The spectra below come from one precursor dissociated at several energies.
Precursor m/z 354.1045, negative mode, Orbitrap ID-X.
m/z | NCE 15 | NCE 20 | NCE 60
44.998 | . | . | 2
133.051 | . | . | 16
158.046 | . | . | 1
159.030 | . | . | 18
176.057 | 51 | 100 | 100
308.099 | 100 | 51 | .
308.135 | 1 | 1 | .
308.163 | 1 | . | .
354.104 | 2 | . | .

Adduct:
[M+HCOO]-
What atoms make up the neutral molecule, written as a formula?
C12H15N5O5
Any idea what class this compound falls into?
Nucleosides, nucleotides, and analogues > Pyrrolopyrimidine nucleosides and nucleotides
Structure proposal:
NC(=O)c1cn(C2OC(CO)C(O)C2O)c2ncnc(N)c12
Give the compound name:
sangivamycin
